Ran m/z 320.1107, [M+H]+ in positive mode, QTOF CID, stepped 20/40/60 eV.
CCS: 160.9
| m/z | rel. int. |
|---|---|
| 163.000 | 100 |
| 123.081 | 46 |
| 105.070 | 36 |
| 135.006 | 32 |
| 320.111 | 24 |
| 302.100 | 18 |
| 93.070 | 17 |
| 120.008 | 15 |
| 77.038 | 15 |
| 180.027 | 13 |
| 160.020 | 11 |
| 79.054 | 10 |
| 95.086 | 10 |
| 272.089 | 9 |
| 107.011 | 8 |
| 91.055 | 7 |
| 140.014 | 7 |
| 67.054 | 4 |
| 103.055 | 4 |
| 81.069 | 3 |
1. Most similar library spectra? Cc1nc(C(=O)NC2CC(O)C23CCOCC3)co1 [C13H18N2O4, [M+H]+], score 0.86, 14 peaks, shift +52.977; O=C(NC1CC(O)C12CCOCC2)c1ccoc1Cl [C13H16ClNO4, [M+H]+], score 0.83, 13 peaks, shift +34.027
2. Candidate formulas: C14H16F3NO4 (+0.9 ppm), C12H18F5NOS (+1.6 ppm), C17H18FNO2S (-2.5 ppm); 56 CHNOPSFCl formulas within 10 ppm
3. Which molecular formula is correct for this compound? C14H16F3NO4
4. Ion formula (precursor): C14H17F3NO4+
5. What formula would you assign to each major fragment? 302.100 C14H15F3NO3+; 163.000 C6H2F3O2+; 135.006 C5H2F3O+; 123.081 C8H11O+; 120.008 C6H2NO2+; 105.070 C8H9+; 93.070 C7H9+; 77.038 C6H5+
6. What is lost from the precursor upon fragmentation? H2O (water) to 302.100
7. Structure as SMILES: O=C(NC1CC(O)C12CCOCC2)c1ccoc1C(F)(F)F
8. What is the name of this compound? N-[(1R,3R)-3-hydroxy-7-oxaspiro[3.5]nonan-1-yl]-2-(trifluoromethyl)furan-3-carboxamide
